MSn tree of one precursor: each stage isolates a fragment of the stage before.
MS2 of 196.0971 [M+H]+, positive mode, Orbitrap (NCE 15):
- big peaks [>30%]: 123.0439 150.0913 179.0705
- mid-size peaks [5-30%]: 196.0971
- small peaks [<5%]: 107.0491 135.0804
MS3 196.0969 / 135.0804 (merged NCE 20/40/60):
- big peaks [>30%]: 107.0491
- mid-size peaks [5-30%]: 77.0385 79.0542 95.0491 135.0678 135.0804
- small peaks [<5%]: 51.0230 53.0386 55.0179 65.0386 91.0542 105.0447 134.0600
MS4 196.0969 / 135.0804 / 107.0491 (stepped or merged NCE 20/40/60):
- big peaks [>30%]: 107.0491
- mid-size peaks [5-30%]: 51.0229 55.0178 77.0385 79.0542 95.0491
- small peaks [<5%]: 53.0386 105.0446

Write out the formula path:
C10H14NO3+, minus CH3NO2 gives C9H11O+, minus C2H4 gives C7H7O+
- Provide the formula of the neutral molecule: C10H13NO3
- Compound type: Phenylpropanoids and polyketides / Phenylpropanoic acids
- Known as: Metyrosine
- Candidate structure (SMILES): CC(N)(Cc1ccc(O)cc1)C(=O)O
